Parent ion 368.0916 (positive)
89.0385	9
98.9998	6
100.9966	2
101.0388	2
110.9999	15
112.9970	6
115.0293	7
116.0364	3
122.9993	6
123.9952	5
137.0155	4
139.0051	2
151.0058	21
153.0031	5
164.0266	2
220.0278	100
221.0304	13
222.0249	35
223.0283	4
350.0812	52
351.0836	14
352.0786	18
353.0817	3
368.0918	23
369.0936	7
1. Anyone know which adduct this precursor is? [M+H]+
2. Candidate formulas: C18H14ClN5O2 (+2.0 ppm), C9H15F5N5O3P (+2.9 ppm), C13H19FNO8P (+3.0 ppm), C10H24Cl2N3O5P (+3.4 ppm), C15H20ClF2NO3S (+6.2 ppm); 130 CHNOPSFCl formulas within 10 ppm
3. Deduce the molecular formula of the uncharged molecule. C18H14ClN5O2
4. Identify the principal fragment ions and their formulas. 350.0812 C18H13ClN5O+, 220.0278 C10H7ClN3O+, 115.0293 C7H3N2+, 110.9999 C6H4Cl+, 89.0385 C7H5+
5. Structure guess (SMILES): Cc1nn(-c2cccc(Cl)c2)nc1C(=O)Nc1cccc2c1C(=O)NC2
6. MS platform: Bruker timsTOF Pro 2
7. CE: 20/40/60 eV combined
8. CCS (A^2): 188.9
